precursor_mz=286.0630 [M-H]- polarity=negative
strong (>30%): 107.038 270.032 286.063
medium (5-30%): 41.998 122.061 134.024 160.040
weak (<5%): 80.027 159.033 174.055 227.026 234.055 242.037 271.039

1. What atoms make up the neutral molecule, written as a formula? C16H14ClNO2
2. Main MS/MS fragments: 270.032 C15H9ClNO2-; 134.024 C7H4NO2-; 122.061 C7H8NO-; 107.038 C6H5NO-; 41.998 CNO-
3. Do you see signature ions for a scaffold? 41.998 = cyanate
4. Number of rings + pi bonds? 10
5. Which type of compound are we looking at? Phenylpropanoids and polyketides > Cinnamic acids and derivatives > Cinnamic acid amides
6. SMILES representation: COc1cccc(NC(=O)C=Cc2ccc(Cl)cc2)c1
7. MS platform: Orbitrap ID-X, MSn scans merged into one pseudo-MS2
8. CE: merged NCE 20/30/40/60
